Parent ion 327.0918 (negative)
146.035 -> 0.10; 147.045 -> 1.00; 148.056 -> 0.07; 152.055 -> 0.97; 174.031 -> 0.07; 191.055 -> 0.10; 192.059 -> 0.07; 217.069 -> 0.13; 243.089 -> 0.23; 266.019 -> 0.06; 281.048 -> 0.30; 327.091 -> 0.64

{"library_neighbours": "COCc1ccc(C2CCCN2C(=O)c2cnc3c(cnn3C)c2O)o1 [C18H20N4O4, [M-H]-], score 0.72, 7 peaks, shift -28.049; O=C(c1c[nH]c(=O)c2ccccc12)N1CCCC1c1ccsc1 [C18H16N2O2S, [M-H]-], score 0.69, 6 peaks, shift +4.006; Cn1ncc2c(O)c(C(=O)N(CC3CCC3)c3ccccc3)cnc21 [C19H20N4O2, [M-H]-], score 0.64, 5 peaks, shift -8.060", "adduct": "[M-H]-", "formula": "C16H16N4O2S", "fragments": "281.048 C14H9N4OS-; 243.089 C12H11N4O2-; 174.031 C8H4N3O2-; 152.055 C8H10NS-; 146.035 C7H4N3O-", "name": "1-methyl-5-[2-(thiophen-2-yl)pyrrolidine-1-carbonyl]-1H-pyrazolo[3,4-b]pyridin-4-ol", "smiles": "Cn1ncc2c(O)c(C(=O)N3CCCC3c3cccs3)cnc21", "instrument": "Bruker timsTOF Pro 2", "collision_energy": "40 eV", "ccs": "177.6"}
